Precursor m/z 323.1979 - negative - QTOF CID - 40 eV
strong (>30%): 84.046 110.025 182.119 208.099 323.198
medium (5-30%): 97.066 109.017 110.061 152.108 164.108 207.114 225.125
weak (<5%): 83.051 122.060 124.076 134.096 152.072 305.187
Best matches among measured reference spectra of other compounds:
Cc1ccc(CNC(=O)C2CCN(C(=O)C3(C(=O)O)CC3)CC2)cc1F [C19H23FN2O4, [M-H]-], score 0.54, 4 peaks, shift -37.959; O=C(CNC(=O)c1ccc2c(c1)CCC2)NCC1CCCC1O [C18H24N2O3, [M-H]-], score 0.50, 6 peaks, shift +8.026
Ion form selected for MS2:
[M-H]-
Theoretical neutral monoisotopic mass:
324.2049
Formula:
C17H28N2O4
Major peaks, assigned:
208.099 C11H14NO3-, 207.114 C11H15N2O2-, 182.119 C10H16NO2-, 110.025 C5H4NO2-, 84.046 C4H6NO-
Structure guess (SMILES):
O=C(NC1CCCOCC1)C1CC1C(=O)NC1CCCOCC1
